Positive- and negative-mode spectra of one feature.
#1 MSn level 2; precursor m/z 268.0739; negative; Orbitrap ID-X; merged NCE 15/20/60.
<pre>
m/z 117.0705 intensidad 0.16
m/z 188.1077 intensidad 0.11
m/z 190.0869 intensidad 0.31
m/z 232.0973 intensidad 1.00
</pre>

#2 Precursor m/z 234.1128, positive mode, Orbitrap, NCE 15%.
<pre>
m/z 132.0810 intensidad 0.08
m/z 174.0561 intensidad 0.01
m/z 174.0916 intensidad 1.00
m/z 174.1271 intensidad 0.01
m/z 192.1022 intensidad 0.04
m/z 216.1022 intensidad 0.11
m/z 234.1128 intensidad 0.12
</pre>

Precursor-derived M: 233.1045 from 268.0739 as [M+Cl]-; 233.1055 from 234.1128 as [M+H]+.
1. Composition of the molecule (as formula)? C13H15NO3
2. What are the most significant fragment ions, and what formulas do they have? from the [M+H]+ precursor, 216.1022 C13H14NO2+; 192.1022 C11H14NO2+; 174.0916 C11H12NO+; 132.0810 C9H10N+
3. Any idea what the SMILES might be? CC(=O)N1CCc2ccccc2C1CC(=O)O
